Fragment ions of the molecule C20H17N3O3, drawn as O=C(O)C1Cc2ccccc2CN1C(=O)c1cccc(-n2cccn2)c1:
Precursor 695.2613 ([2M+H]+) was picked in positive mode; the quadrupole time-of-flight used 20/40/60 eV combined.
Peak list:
│ ProductMz │ abundance │ assignment │
│ 348.135 │ 797 │ C20H18N3O3+ │
│ 302.129 │ 124 │ C19H16N3O+ │
│ 189.066 │ 25 │  │
│ 171.056 │ 999 │ C10H7N2O+ │
│ 143.061 │ 53 │ C9H7N2+ │
│ 132.081 │ 169 │ C9H10N+ │
CCS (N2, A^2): 256.7
